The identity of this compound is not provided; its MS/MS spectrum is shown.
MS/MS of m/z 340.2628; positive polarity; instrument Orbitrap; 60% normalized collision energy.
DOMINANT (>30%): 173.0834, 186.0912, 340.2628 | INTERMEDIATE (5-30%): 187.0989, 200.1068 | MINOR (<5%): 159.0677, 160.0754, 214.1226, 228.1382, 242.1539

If [M+H]+ is correct, the neutral compound is 340.2628 - 1.0073 = 339.2555 Da.
5 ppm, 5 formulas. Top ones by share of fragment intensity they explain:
C13H31F2N7O -0.9 ppm, 5%
C18H33F4N +1.8 ppm, 0%
C23H33NO -2.0 ppm, 100%
C15H35ClFN5 -2.9 ppm, 60%
Fragment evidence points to C23H33NO; deviation -2.0 ppm, 8 rings plus double bonds.
Candidate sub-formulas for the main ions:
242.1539 C16H20NO+, loss of C7H14
200.1068 C13H14NO+, loss of C10H20
187.0989 C12H13NO+, loss of C11H21
186.0912 C12H12NO+, loss of C11H22
173.0834 C11H11NO+, loss of C12H23
Bond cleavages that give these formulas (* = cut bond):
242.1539 *CCCCCCc1cc(=O)c2ccccc2n1C
200.1068 *CCCc1cc(=O)c2ccccc2n1C
187.0989 *CCc1cc(=O)c2ccccc2n1C
186.0912 *CCc1cc(=O)c2ccccc2n1C
The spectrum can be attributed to Evocarpine, C23H33NO, CCCCC=CCCCCCCCc1cc(=O)c2ccccc2n1C.
Compound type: Quinolines and derivatives
